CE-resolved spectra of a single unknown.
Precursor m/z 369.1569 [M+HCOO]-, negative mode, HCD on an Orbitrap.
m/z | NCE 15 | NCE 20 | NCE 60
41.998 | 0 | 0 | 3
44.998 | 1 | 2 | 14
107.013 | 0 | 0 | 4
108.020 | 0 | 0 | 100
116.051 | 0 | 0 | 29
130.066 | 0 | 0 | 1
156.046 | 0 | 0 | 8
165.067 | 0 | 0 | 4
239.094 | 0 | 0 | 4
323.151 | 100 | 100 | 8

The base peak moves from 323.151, C18H19N4O2-, at the lowest energy to 108.020, C4H2N3O-, at the highest.
FORMULA	C18H20N4O2
SMILES	O=C(Cn1ccc2ccccc21)Nc1cnn(C2CCOCC2)c1
